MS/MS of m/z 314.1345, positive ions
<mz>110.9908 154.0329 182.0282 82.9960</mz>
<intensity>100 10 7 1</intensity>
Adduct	[M+H]+
Candidate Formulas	C12H25FNO3PS (-1.5 ppm), C14H20FN3O2S (+3.8 ppm), C15H21FNO3P (+9.3 ppm); 36 CHNOPSFCl formulas within 10 ppm
Formula	C14H20FN3O2S
Precursor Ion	C14H21FN3O2S+
Fragments	182.0282 C8H8NO2S+
Smiles	CN(CC(=O)N1CCNCC(C)(F)C1)C(=O)c1ccsc1
Instrument	Bruker timsTOF Pro 2
Collision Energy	40 eV
Ccs	169.6
